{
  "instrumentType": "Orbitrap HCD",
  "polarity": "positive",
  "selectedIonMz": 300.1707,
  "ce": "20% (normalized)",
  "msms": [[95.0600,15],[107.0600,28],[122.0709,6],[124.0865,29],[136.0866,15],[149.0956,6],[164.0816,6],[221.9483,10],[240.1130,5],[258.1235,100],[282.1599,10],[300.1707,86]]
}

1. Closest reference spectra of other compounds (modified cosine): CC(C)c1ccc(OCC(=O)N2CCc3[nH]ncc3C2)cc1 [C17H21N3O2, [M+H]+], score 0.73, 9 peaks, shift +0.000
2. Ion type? [M+H]+
3. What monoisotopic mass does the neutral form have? 299.1634
4. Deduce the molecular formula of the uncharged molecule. C17H21N3O2
5. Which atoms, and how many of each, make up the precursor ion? C17H22N3O2+
6. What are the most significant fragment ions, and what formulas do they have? 282.1599 C17H20N3O+; 258.1235 C14H16N3O2+; 164.0816 C8H10N3O+; 149.0956 C10H13O+; 136.0866 C7H10N3+; 124.0865 C6H10N3+; 107.0600 C6H7N2+; 95.0600 C5H7N2+
7. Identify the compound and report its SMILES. CC(C)c1ccccc1OCC(=O)N1CCc2[nH]ncc2C1
